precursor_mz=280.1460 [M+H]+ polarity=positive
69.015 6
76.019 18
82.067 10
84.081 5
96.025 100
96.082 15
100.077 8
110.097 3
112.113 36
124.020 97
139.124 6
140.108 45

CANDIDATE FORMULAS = C16H22ClNO (-1.0 ppm), C14H18FN3O2 (+1.5 ppm), C17H17N3O (+5.6 ppm); 13 CHNOPSFCl formulas within 10 ppm
FORMULA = C14H18FN3O2
PRECURSOR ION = C14H19FN3O2+
FRAGMENTS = 140.108 C8H14NO+, 124.020 C6H3FNO+, 96.025 C5H3FN+
RDBE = 7
SMILES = CC(CNC(=O)c1ccncc1F)N1CCCCC1=O
INSTRUMENT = Bruker timsTOF Pro 2
COLLISION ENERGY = 60 eV
CCS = 162.8
